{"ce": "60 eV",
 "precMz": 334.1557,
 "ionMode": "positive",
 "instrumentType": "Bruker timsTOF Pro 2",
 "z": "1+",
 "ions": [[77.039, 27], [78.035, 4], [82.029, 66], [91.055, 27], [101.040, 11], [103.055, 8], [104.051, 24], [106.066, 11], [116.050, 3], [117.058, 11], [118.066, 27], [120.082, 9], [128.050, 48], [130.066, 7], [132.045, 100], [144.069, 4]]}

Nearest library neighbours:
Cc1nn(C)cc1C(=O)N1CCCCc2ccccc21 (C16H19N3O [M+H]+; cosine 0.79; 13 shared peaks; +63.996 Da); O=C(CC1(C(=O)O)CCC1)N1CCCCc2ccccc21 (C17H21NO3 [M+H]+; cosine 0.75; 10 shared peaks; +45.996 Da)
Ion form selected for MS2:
[M+H]+
Possible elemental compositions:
C14H24ClF4NO (+0.5 ppm), C20H19N3O2 (+2.1 ppm), C10H20FN9OS (-3.4 ppm), C15H19F4N3O (+6.0 ppm); 48 CHNOPSFCl formulas within 10 ppm
From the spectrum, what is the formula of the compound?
C20H19N3O2
Write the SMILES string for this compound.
Cc1cc(C(=O)Nc2ccccc2CN2CCc3ccccc32)on1
